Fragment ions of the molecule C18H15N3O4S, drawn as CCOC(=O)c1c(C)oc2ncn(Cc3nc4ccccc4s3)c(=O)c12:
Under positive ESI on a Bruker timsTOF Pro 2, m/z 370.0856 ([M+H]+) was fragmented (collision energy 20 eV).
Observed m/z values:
strong (>30%): 370.086 324.044
medium (5-30%): 326.042 148.022
weak (<5%): 342.054
CCS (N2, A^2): 184.2
